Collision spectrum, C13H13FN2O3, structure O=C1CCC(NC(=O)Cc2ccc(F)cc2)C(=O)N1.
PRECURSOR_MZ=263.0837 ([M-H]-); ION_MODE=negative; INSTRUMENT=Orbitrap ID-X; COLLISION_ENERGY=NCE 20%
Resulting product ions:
> 109.0402	3 C5H5N2O-
> 127.0507	100 C5H7N2O2-
> 135.0246	18
> 263.0830	5 C13H12FN2O3-
